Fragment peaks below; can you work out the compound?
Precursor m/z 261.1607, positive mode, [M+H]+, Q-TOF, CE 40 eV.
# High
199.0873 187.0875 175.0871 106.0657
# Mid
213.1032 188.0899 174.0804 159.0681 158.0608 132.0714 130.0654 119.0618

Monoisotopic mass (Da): 260.1525. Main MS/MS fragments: 213.1032 C13H13N2O+; 199.0873 C12H11N2O+; 187.0875 C11H11N2O+; 175.0871 C10H11N2O+; 174.0804 C10H10N2O+; 159.0681 C10H9NO+; 158.0608 C10H8NO+; 130.0654 C9H8N+. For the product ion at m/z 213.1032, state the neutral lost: C2H8O. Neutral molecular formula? C15H20N2O2. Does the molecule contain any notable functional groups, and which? methoxy; aniline nitrogen; benzene ring. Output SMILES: CCC(COC)Nc1cccc(-c2nc(C)co2)c1.
